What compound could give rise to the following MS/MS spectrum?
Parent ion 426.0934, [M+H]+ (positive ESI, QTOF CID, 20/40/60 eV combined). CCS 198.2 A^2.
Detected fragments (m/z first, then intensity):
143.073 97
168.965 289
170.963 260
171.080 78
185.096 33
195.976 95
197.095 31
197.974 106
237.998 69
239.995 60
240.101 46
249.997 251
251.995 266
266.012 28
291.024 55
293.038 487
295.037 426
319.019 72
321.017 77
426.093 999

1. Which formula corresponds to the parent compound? C20H20BrN5O
2. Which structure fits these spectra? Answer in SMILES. Cc1ccccc1NC(=O)N1CCn2c(Cc3cccc(Br)c3)nnc2C1
